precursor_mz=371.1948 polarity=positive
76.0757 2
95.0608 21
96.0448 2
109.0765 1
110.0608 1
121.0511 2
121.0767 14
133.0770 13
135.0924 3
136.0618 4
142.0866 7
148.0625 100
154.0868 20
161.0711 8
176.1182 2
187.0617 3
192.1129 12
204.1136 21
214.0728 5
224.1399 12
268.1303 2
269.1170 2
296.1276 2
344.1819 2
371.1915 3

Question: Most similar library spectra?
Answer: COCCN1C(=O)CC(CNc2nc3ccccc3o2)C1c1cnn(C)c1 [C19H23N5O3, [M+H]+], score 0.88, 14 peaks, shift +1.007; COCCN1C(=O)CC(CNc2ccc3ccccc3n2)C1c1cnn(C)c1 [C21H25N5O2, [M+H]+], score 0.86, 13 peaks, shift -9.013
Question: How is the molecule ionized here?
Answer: [M+H]+
Question: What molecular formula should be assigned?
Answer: C17H22N8O2
Question: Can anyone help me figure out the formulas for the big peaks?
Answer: 204.1136 C11H14N3O+; 148.0625 C6H6N5+; 95.0608 C5H7N2+
Question: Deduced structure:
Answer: COCCN1C(=O)CC(CNc2ncnc3[nH]ncc23)C1c1cnn(C)c1
Question: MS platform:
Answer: Bruker timsTOF Pro 2
Question: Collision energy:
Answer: 40 eV
Question: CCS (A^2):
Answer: 188.6
